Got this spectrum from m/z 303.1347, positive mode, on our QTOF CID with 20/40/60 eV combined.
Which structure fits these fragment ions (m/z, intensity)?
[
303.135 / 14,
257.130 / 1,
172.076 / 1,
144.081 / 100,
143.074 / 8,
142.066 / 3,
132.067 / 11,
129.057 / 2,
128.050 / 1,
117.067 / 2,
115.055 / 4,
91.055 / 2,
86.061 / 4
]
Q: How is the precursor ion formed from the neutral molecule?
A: [M+H]+
Q: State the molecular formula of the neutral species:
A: C16H18N2O4
Q: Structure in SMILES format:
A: Cc1ccc2c(CC(=O)N3CCOC(C(=O)O)C3)c[nH]c2c1
